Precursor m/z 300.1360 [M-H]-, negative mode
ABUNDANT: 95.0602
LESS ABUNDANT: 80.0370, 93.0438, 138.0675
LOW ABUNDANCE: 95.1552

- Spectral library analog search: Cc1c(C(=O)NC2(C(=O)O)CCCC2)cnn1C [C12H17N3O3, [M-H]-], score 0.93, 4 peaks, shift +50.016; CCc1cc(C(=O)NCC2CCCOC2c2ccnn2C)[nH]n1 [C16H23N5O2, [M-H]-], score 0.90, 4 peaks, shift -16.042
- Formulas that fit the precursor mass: C16H19N3O3 (+2.1 ppm), C8H24ClN7OS (-6.2 ppm), C9H24FN5OS2 (+8.8 ppm); 31 CHNOPSFCl formulas within 10 ppm
- what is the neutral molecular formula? C16H19N3O3
- Peak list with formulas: 138.0675 C6H8N3O-, 95.0602 C5H7N2-
- 2D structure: Cc1c(C(=O)NCC(C)(C(=O)O)c2ccccc2)cnn1C
- Can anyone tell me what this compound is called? 3-[(1,5-dimethyl-1H-pyrazol-4-yl)formamido]-2-methyl-2-phenylpropanoic acid
- MS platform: Bruker timsTOF Pro 2
- Energy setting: 60 eV
- Collision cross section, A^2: 246.8
